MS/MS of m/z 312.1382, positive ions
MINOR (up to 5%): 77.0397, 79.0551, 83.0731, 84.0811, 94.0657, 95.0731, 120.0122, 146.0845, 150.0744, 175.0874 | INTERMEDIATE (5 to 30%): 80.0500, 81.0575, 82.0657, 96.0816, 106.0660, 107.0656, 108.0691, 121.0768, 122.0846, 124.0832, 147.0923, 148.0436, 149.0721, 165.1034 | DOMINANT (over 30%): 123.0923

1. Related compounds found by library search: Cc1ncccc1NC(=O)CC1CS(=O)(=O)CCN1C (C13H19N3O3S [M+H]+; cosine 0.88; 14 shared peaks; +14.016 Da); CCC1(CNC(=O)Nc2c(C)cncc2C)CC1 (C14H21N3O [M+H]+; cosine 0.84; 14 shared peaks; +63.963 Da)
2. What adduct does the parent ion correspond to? [M+H]+
3. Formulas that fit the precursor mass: C14H19ClFN5 (-1.2 ppm), C14H21N3O3S (+1.8 ppm), C12H23F2N3S2 (+2.5 ppm), C8H22N7O2PS (+5.1 ppm); 34 CHNOPSFCl formulas within 10 ppm
4. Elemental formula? C14H21N3O3S
5. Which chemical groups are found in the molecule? amide, sulfone, tertiary amine, pyridine
6. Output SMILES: Cc1ccc(NC(=O)CC2CS(=O)(=O)CCN2C)c(C)n1
7. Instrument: Bruker timsTOF Pro 2
8. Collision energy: 60 eV
9. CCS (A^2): 171.3
